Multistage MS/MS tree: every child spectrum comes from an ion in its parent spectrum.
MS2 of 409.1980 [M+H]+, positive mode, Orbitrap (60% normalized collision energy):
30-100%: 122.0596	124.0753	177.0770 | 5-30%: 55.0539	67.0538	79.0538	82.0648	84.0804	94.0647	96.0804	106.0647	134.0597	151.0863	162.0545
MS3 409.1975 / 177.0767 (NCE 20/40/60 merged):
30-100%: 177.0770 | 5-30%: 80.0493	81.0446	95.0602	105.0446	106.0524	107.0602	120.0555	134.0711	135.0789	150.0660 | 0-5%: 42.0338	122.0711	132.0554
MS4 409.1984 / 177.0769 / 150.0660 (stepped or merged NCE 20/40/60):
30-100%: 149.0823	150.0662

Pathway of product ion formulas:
C21H25N6O3+, minus C13H16N2O2 gives C8H9N4O+, minus CHN gives C7H8N3O+
{"formula": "C21H24N6O3", "smiles": "Cn1cc(-c2cnc(OC3CCN(C(=O)c4noc5c4CCCC5)CC3)nc2)cn1"}
